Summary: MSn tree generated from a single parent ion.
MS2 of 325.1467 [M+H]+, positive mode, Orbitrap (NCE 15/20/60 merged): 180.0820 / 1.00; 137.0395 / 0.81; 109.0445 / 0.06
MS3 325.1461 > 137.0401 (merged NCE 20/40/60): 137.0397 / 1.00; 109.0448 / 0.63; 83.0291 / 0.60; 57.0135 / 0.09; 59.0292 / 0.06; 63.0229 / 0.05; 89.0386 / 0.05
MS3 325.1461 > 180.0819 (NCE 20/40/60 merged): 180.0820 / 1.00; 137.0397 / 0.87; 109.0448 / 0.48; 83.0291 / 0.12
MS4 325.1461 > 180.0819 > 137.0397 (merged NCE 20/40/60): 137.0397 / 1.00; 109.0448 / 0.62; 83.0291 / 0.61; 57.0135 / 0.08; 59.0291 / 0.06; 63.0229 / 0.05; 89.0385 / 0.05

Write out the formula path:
C18H18FN4O+ -(C10H12N4)-> C8H6FO+
C18H18FN4O+ -(C8H7N3)-> C10H11FNO+ -(C2H5N)-> C8H6FO+
1. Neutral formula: C18H17FN4O
2. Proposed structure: c1cccc(-c2cn(CCNC(=O)c3cccc(C)c3F)nn2)c1
